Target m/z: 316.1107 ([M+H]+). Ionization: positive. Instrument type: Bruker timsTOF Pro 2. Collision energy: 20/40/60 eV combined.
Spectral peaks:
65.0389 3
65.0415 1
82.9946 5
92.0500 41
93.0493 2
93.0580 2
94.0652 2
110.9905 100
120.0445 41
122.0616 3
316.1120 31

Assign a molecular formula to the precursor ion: C16H18N3O2S+. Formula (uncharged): C16H17N3O2S. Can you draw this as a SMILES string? s1ccc(C(=O)N2CCN(C(=O)c3ccc(C)nc3)CC2)c1. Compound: 1-(6-methylpyridine-3-carbonyl)-4-(thiophene-3-carbonyl)piperazine.
